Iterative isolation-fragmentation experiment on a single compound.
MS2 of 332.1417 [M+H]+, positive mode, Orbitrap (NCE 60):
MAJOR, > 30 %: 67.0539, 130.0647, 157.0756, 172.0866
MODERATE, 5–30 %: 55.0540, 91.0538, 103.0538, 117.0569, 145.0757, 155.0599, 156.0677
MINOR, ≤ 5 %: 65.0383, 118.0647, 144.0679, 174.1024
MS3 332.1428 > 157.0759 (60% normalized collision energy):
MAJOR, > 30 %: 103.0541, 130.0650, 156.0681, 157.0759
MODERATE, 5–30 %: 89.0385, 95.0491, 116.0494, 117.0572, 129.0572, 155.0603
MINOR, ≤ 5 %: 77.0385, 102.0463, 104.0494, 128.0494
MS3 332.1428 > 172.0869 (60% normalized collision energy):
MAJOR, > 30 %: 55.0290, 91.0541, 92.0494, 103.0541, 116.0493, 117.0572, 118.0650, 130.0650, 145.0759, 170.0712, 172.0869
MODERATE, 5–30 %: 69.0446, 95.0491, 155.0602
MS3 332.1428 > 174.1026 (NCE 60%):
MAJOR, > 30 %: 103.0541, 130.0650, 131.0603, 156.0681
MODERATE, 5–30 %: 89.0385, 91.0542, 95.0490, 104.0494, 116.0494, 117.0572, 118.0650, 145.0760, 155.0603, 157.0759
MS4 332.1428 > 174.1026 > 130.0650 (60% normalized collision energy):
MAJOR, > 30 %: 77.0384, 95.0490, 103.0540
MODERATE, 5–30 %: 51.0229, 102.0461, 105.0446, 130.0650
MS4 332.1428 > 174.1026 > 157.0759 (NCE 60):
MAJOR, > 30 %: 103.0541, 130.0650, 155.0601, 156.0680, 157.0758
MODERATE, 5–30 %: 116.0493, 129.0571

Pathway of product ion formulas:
C17H22N3O2S+ -(C7H13NO2S)-> C10H9N2+
C17H22N3O2S+ -(C7H12O2S)-> C10H10N3+
C17H22N3O2S+ -(C7H10O2S)-> C10H12N3+ -(CH4N2)-> C9H8N+
C17H22N3O2S+ -(C7H10O2S)-> C10H12N3+ -(H3N)-> C10H9N2+
formula	C17H21N3O2S
smiles	O=S(=O)(CC1CC2(CC2)C1)NCc1ccccc1-n1ccnc1
